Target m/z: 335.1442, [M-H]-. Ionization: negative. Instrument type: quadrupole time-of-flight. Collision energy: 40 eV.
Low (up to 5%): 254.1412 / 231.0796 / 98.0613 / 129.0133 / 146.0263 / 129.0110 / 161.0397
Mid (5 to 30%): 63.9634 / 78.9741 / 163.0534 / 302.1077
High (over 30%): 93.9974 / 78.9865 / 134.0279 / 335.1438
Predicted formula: C17H24N2O3S. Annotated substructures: amide; sulfonamide; benzene ring; pyrrolidine. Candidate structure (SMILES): CS(=O)(=O)NC1CCN(C(=O)C2(CCc3ccccc3)CC2)C1.
